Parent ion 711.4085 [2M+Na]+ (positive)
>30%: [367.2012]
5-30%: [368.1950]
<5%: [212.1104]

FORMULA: C20H28N2O3
INSTRUMENT: Bruker timsTOF Pro 2
COLLISION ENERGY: 20/40/60 eV combined
